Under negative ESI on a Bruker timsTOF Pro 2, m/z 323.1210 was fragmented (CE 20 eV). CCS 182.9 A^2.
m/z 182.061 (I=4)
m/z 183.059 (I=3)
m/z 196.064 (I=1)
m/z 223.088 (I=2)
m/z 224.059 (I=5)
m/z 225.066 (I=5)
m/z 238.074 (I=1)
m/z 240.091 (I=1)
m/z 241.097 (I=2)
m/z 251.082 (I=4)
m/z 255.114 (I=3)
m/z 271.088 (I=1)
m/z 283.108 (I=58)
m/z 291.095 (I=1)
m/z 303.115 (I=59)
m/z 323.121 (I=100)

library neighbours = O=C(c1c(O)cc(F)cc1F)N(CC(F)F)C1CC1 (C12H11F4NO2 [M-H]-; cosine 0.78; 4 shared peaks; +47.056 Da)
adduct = [M-H]-
neutral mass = 324.1285
formula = C16H18F2N2O3
fragments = 303.115 C16H16FN2O3-; 283.108 C16H15N2O3-; 255.114 C15H15N2O2-; 251.082 C15H11N2O2-; 225.066 C13H9N2O2-; 224.059 C13H8N2O2-
groups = amide, methoxy, benzene ring, pyridine
smiles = c1ccc(C)c2ncc(C(=O)N(CCOC)CC(F)F)c(O)c12
